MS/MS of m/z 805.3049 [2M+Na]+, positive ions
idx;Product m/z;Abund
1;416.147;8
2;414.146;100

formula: C19H25N3O4S
precursor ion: C38H50N6NaO8S2+
instrument: Bruker timsTOF Pro 2
collision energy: 40 eV
ccs: 289.3
